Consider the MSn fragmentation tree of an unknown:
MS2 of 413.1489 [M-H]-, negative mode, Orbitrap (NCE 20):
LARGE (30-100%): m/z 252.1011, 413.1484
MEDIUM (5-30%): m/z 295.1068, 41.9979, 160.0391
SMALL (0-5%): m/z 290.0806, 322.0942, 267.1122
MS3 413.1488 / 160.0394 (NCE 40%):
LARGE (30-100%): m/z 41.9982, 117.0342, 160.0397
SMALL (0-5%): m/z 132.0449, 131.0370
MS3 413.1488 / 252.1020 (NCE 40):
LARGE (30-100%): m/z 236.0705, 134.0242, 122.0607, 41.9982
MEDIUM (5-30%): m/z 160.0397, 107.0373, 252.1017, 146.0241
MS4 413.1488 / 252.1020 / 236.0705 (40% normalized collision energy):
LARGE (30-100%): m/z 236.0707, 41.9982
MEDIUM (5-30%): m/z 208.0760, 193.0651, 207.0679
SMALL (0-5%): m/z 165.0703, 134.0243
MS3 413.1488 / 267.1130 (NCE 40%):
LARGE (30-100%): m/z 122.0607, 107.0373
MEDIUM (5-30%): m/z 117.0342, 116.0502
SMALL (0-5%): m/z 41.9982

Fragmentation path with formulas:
C25H21N2O4-, minus C16H15NO2 gives C9H6NO2-
C25H21N2O4-, minus C9H7NO2 gives C16H14NO2-, minus CH4 gives C15H10NO2-
C25H21N2O4-, minus C9H6O2 gives C16H15N2O2-
1. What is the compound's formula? C25H22N2O4
2. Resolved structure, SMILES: c1ccc(CC(NC(=O)c2cc3ccccc3o2)C(=O)Nc2cccc(OC)c2)cc1
3. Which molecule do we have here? EiM08-08779
